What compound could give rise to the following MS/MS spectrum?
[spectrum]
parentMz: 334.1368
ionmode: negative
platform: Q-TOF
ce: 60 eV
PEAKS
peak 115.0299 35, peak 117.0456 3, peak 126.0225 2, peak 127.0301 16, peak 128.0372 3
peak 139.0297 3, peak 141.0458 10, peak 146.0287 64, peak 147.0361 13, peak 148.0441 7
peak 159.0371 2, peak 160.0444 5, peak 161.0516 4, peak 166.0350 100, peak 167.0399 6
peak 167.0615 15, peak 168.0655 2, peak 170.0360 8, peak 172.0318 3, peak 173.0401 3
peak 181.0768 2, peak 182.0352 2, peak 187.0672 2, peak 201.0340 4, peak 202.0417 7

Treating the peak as [M-H]- leaves a neutral of 334.1368 + 1.0073 = 335.1441 Da.
Of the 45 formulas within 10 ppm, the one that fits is C17H19F2N3O2 (-1.4 ppm, RDBE 9).
Explained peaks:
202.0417 C10H5FN3O-, loss of C7H13FO
166.0350 C8H4F2N2-, loss of C9H14NO2
161.0516 C9H6FN2-, loss of C8H12FNO2
160.0444 C9H5FN2-, loss of C8H13FNO2
148.0441 C8H5FN2-, loss of C9H13FNO2
147.0361 C8H4FN2-, loss of C9H14FNO2
146.0287 C8H3FN2-, loss of C9H15FNO2
127.0301 C8H3N2-, loss of C9H15F2NO2
115.0299 C7H3N2-, loss of C10H15F2NO2
For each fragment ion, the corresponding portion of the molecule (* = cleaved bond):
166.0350 *c1cccc2[nH]c(C(F)F)nc12
115.0299 *c1nc2c(*)cccc2[nH]1
Annotation: O=C(c1cccc2[nH]c(C(F)F)nc12)N(CC1CCOC1)C1CC1, C17H19F2N3O2
